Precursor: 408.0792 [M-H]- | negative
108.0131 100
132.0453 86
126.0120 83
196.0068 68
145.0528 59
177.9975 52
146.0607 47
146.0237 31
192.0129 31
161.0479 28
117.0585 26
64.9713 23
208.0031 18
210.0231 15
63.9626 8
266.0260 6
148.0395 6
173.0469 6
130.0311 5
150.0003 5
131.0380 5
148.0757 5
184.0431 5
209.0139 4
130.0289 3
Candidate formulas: C18H20ClN3O4S (+0.4 ppm), C15H18ClF6NO3 (-3.6 ppm), C9H19ClF3N9S2 (+4.7 ppm); 205 CHNOPSFCl formulas within 10 ppm. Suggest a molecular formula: C18H20ClN3O4S. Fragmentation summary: 196.0068 C8H6NO3S-; 192.0129 C9H6NO2S-; 177.9975 C8H4NO2S-; 146.0607 C9H8NO-; 132.0453 C8H6NO-; 126.0120 C6H5ClN-; 117.0585 C8H7N-; 108.0131 C2H6NO2S-. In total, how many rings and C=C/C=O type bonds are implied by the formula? 10. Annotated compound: N-(4-chlorophenyl)-2-{1-[3-(dimethylsulfamoyl)phenyl]-N-methylformamido}acetamide. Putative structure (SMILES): CN(CC(=O)Nc1ccc(Cl)cc1)C(=O)c1cccc(S(=O)(=O)N(C)C)c1. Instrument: Bruker timsTOF Pro 2. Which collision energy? 60 eV. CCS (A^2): 190.2.
